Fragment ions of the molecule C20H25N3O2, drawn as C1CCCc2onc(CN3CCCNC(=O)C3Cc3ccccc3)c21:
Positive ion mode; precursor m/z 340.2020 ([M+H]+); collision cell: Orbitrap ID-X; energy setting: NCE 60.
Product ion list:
strong (>30%): 105.0695 [C8H9+]
medium (5-30%): 56.0492 [C3H6N+] 70.0648 [C4H8N+] 134.0960 [C9H12N+] 146.0960 [C10H12N+]
weak (<5%): 79.0538 [C6H7+] 91.0538 [C7H7+] 103.0538 [C8H7+] 117.0695 [C9H9+] 132.0804 [C9H10N+] 160.1117 [C11H14N+] 179.1177 [C10H15N2O+]
